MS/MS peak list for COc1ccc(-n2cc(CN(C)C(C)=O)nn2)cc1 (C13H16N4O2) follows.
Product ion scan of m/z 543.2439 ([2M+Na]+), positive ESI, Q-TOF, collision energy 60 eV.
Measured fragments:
dominant [30-100%]: m/z 283.116 [C13H16N4NaO2+]
intermediate [5-30%]: m/z 108.080	125.044	160.076	230.129
minor [0-5%]: m/z 181.106
Ion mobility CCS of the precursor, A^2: 234.6
